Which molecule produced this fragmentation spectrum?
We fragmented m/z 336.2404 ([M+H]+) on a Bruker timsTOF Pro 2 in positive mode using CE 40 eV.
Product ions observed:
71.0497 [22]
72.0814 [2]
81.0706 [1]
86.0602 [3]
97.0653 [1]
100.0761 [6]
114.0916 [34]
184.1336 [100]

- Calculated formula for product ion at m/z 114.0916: C6H12NO+
- From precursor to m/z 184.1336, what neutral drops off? C7H12N4
- Which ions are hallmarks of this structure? 100.0761 = methylene-morpholinium
- Elemental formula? C17H29N5O2
- Double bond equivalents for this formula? 6
- Inferred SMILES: CC(c1nnnn1C1CCCCC1)N1CCOC(C2CCCO2)C1
